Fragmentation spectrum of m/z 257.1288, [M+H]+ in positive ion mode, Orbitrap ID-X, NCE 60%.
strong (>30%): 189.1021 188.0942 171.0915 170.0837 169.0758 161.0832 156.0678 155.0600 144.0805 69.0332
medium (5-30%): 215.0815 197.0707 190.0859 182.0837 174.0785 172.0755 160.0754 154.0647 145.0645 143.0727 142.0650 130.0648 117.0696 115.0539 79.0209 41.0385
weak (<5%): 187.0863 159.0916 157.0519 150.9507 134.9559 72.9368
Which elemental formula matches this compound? C15H16N2O2. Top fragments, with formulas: 171.0915 C11H11N2+, 156.0678 C10H8N2+, 69.0332 C4H5O+. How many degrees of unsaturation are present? 9. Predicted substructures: amide, benzene ring, pyridine. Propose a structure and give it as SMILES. Cc1cc2[nH]c(=O)cc(C)c2cc1NC(=O)C1CC1.
